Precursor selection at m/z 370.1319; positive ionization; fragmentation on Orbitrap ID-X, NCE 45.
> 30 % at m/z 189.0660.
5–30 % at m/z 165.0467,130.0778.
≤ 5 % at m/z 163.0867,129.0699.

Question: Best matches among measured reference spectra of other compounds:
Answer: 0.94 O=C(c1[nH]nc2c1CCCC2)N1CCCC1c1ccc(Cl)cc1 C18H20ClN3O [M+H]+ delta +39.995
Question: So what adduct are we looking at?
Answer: [M+H]+
Question: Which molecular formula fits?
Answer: C20H20ClN3O2
Question: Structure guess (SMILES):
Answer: O=C1NCCN1c1ccc(C(=O)N2CCCC2c2cccc(Cl)c2)cc1
